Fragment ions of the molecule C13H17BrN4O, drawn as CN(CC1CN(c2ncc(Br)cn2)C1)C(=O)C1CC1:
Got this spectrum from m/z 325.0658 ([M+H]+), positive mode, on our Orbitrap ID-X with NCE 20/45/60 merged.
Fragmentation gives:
dominant (>30%):
69.0333 [C4H5O+] 185.9662 [C5H5BrN3+] 325.0662 [C13H18BrN4O+]
intermediate (5-30%):
84.0806 [C5H10N+] 152.1070 [C9H14NO+] 225.9977 [C8H9BrN3+]
minor (<5%):
44.0495 [C2H6N+] 72.0806 [C4H10N+] 107.0477 [C5H5N3+] 112.0756 [C6H10NO+] 140.1070 [C8H14NO+] 257.0398 [C9H14BrN4+]
